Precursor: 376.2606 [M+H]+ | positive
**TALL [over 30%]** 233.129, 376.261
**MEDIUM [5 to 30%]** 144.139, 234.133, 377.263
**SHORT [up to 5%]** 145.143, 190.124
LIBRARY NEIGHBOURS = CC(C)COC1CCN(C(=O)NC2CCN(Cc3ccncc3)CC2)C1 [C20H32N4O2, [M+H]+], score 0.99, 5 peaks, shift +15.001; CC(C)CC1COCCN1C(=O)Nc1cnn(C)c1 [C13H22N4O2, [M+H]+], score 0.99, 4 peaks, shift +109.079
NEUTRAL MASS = 375.2522
CANDIDATE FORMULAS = C21H33N3O3 (+3.0 ppm), C19H30FN7 (-3.6 ppm), C21H36ClF2N (+7.7 ppm); 21 CHNOPSFCl formulas within 10 ppm
FORMULA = C21H33N3O3
PRECURSOR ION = C21H34N3O3+
GROUPS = alcohol; methoxy; aniline nitrogen; urea; benzene ring; piperidine
SMILES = COc1ccccc1N1CCC(NC(=O)N(C)CC2CCCCC2O)CC1
INSTRUMENT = Bruker timsTOF Pro 2
COLLISION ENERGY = 20 eV
CCS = 194.7
